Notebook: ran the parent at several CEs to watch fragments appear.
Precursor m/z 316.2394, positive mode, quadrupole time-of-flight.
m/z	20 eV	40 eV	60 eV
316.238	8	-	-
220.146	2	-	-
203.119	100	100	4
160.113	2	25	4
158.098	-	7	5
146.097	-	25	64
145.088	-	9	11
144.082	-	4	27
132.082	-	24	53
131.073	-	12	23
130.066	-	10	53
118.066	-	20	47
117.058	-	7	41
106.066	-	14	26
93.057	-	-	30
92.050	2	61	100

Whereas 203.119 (C12H15N2O+) is the most intense fragment under gentle conditions, 92.050 (C6H6N+) prevails under harsh ones.
What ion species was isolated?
[M+H]+
Fragment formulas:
203.119 C12H15N2O+; 160.113 C11H14N+; 146.097 C10H12N+; 144.082 C10H10N+; 132.082 C9H10N+; 130.066 C9H8N+; 118.066 C8H8N+; 117.058 C8H7N+
Formula:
C19H29N3O
Any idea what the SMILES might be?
CC(C)CC1CC1NC(=O)N1CCC(Cc2cccnc2)CC1
